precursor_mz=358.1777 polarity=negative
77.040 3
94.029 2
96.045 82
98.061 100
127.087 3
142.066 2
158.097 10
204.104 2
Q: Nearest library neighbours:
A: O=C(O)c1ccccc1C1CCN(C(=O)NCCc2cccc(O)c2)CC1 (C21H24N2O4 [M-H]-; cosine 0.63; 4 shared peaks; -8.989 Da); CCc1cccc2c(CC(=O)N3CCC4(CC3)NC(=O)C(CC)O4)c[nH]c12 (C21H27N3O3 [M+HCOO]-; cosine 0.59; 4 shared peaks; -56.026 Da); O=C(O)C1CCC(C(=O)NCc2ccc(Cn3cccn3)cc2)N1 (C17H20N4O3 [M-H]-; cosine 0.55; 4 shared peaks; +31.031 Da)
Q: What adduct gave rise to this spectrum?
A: [M-H]-
Q: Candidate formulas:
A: C19H25N3O4 (+1.3 ppm), C11H29N5O6S (+3.1 ppm), C19H25F4NO (-6.3 ppm), C15H31ClFNO5 (-7.0 ppm), C19H26ClN5 (-7.5 ppm); 49 CHNOPSFCl formulas within 10 ppm
Q: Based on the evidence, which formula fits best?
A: C19H25N3O4
Q: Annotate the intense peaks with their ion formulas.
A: 158.097 C11H12N-; 127.087 C6H11N2O-; 98.061 C5H8NO-; 96.045 C5H6NO-; 77.040 C6H5-
Q: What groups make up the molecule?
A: carboxylic acid; lactam; urea; benzene ring; piperidine
Q: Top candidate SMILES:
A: O=C(O)c1ccccc1C1CCN(C(=O)NCC2CCCNC2=O)CC1
Q: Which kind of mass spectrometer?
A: Bruker timsTOF Pro 2
Q: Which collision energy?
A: 60 eV
Q: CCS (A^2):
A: 180.7
